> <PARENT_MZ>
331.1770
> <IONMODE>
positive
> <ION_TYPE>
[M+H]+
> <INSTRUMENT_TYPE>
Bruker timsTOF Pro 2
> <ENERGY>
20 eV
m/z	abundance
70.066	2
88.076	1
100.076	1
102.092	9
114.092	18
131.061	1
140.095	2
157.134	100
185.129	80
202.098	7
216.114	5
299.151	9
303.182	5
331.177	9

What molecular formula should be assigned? C17H22N4O3. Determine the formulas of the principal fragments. 303.182 C16H23N4O2+, 299.151 C16H19N4O2+, 216.114 C12H14N3O+, 202.098 C11H12N3O+, 185.129 C9H17N2O2+, 157.134 C8H17N2O+, 114.092 C6H12NO+, 102.092 C5H12NO+. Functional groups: lactam; methoxy; tertiary amine; benzene ring. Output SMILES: COCCN1CCCN(Cc2nc(-c3ccccc3)no2)CC1=O.
